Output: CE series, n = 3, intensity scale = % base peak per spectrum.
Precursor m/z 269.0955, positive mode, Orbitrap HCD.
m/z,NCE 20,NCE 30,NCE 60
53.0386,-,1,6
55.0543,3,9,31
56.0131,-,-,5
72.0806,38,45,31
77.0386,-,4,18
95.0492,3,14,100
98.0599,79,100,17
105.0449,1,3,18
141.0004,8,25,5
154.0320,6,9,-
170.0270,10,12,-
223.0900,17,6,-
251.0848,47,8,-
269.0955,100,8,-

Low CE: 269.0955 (C12H17N2O3S+) most intense. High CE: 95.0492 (C6H7O+) most intense.
ADDUCT: [M+H]+
FRAGMENTS: 251.0848 C12H15N2O2S+; 223.0900 C11H15N2OS+; 170.0270 C7H8NO2S+; 141.0004 C6H5O2S+; 98.0599 C5H8NO+; 95.0492 C6H7O+; 77.0386 C6H5+; 72.0806 C4H10N+
FORMULA: C12H16N2O3S
SMILES: c1cccc(S(=O)(=O)NCC(=O)N2CCCC2)c1
